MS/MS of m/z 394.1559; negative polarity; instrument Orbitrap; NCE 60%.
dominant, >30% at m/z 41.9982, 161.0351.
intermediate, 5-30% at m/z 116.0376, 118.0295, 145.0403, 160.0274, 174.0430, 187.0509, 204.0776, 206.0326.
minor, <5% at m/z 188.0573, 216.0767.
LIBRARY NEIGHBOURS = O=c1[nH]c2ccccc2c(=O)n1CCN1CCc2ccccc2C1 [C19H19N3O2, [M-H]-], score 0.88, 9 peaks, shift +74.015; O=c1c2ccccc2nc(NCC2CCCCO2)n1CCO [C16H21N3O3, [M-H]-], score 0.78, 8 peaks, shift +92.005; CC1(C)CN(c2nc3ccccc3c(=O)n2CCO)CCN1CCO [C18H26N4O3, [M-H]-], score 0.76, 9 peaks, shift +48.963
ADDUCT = [M-H]-
FORMULA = C22H22FN3O3
DIAGNOSTIC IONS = 41.9982 = cyanate
CLASS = Organooxygen compounds / Carbonyl compounds
GROUPS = ketone, tertiary amine, benzene ring, piperidine, pyrimidine, aryl fluoride
SMILES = O=C(c1ccc(F)cc1)C1CCN(CCn2c(=O)[nH]c3ccccc3c2=O)CC1
NAME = Ketanserin
